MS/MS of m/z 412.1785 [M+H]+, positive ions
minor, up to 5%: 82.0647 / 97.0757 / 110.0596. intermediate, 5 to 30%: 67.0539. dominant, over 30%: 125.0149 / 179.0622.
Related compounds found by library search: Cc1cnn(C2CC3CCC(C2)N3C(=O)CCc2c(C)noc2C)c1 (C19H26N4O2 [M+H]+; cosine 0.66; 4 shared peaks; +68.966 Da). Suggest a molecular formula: C23H26ClN3O2. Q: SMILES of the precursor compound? Cc1cc(C)n(C(CNC(=O)C2(c3ccc(Cl)cc3)CCCC2)c2ccco2)n1. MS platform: Orbitrap ID-X. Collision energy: NCE 60.
